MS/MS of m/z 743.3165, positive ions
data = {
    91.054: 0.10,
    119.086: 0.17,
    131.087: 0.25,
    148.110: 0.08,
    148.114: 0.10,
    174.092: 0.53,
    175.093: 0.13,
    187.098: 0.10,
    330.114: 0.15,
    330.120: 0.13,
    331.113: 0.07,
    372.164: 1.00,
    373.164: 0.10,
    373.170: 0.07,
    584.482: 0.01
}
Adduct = [2M+H]+
Formula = C21H25NO3S
Precursor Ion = C42H51N2O6S2+
Fragments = 372.164 C21H26NO3S+; 174.092 C11H12NO+; 131.087 C10H11+; 119.086 C9H11+; 91.054 C7H7+
Groups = amide, sulfone, benzene ring
Smiles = CC1Cc2ccccc2CN1C(=O)Cc1ccc(S(=O)(=O)C(C)C)cc1
Instrument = Bruker timsTOF Pro 2
Collision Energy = 60 eV
Ccs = 278.0
